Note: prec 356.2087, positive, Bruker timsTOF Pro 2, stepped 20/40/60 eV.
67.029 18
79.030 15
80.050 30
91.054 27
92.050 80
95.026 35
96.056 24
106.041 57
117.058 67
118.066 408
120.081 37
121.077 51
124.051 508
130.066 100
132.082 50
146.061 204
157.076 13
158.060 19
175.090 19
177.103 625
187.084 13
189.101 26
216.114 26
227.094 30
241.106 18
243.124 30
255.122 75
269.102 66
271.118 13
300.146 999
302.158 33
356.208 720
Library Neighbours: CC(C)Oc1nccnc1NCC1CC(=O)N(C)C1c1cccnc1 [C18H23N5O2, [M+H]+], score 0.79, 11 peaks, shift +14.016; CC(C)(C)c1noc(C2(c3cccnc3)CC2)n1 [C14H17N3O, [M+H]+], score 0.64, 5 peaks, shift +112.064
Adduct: [M+H]+
Formula: C19H25N5O2
Fragments: 300.146 C15H18N5O2+; 255.122 C14H15N4O+; 177.103 C10H13N2O+; 146.061 C9H8NO+; 130.066 C9H8N+; 124.051 C5H6N3O+; 118.066 C8H8N+; 92.050 C6H6N+
Neutral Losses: C4H8 (butene) to 300.146
Smiles: CC(C)COc1cncc(NCC2CC(=O)N(C)C2c2cccnc2)n1
Name: (4S,5R)-1-methyl-4-({[6-(2-methylpropoxy)pyrazin-2-yl]amino}methyl)-5-(pyridin-3-yl)pyrrolidin-2-one
